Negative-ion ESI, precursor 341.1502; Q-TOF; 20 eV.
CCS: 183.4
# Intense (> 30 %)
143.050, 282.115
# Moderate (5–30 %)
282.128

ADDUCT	[M-H]-
NEUTRAL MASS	342.1580
CANDIDATE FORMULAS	C19H22N2O4 (-1.4 ppm), C12H19FN8O3 (+3.1 ppm), C12H28ClN4O3P (-3.7 ppm), C16H32Cl2OS (+7.0 ppm), C17H27FN2S2 (-7.3 ppm); 57 CHNOPSFCl formulas within 10 ppm
FORMULA	C19H22N2O4
FRAGMENTS	282.128 C18H18O3-; 282.115 C17H16NO3-; 143.050 C10H7O-
RDBE	10
SMILES	NC(=O)CC1(O)CCCN(C(=O)COc2ccc3ccccc3c2)C1
